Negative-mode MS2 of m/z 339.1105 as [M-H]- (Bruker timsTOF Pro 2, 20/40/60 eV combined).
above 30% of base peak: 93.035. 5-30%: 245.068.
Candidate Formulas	C12H19F3N4O2S (-0.9 ppm), C17H16N4O4 (+1.8 ppm), C16H21ClN2O4 (-3.6 ppm), C15H21FN4S2 (-4.1 ppm), C15H15F3N4O2 (+9.0 ppm); 71 CHNOPSFCl formulas within 10 ppm
Formula	C17H16N4O4
Smiles	NC(=O)Cn1ccc(NC(=O)c2occc2COc2ccccc2)n1
